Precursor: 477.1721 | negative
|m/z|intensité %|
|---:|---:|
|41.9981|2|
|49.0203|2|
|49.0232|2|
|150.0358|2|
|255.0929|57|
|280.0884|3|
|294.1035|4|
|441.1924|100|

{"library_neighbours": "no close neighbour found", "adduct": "[M+Cl]-", "neutral_mass": "442.2016", "formula": "C23H27FN4O4", "precursor_ion": "C23H27ClFN4O4-", "fragments": "441.1924 C23H26FN4O4-", "rdbe": "12", "groups": "amide; lactam; alcohol; tertiary amine; benzene ring; morpholine; aryl fluoride", "smiles": "Cc1[nH]c(C=C2C(=O)Nc3ccc(F)cc32)c(C)c1C(=O)NCC(O)CN1CCOCC1", "instrument": "Orbitrap ID-X", "collision_energy": "stepped or merged NCE 15/20/60"}
